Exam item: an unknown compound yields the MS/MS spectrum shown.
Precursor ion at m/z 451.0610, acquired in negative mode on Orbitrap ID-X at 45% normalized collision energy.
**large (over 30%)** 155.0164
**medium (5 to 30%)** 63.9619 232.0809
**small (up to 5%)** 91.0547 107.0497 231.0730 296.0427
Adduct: [M-H]-
Formula: C20H18F2N2O4S2
Smiles: Cc1ccc(S(=O)(=O)Nc2cc(F)c(F)cc2NS(=O)(=O)c2ccc(C)cc2)cc1
